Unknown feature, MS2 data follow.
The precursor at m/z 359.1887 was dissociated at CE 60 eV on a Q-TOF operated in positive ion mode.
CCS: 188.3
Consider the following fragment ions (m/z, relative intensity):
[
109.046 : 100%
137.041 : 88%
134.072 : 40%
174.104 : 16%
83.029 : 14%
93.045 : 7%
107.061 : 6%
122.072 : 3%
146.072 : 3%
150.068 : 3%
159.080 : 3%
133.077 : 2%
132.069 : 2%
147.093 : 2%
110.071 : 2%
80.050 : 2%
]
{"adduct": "[M+H]+", "formula": "C19H23FN4O2", "groups": "amide; methoxy; aniline nitrogen; benzene ring; pyrrolidine; pyrimidine; aryl fluoride", "smiles": "COC1CC(CNC(=O)c2ccc(F)c(C)c2)N(c2cc(C)ncn2)C1", "name": "4-fluoro-N-{[(2S,4S)-4-methoxy-1-(6-methylpyrimidin-4-yl)pyrrolidin-2-yl]methyl}-3-methylbenzamide"}
